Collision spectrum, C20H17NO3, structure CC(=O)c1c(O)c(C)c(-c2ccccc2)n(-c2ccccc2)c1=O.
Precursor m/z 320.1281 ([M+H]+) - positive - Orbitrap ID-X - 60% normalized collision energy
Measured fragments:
Dominant (> 30 %): 153.0694 / 180.0803 [C13H10N+] / 236.1067 [C16H14NO+] / 302.1175 [C20H16NO2+] | Intermediate (5–30 %): 67.0174 / 95.0487 / 105.0330 / 115.0538 / 117.0693 / 129.0694 / 130.0646 / 142.0647 / 186.0547 / 224.0702 [C14H10NO2+] / 226.0860 [C14H12NO2+] / 246.1275 [C18H16N+] / 259.0985 [C18H13NO+] / 274.1226 [C19H16NO+]
